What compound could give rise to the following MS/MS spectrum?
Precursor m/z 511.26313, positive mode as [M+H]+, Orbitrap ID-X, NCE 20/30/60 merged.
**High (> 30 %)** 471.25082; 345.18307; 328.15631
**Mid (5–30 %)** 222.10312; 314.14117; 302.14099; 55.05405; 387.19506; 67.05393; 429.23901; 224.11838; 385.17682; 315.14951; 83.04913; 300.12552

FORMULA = C27H32F2N6O2
SMILES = CC(=O)N1CCc2c(c(N3CCCc4cc(-c5cnn(C)c5)c(C(F)F)cc43)nn2C2CCOCC2)C1
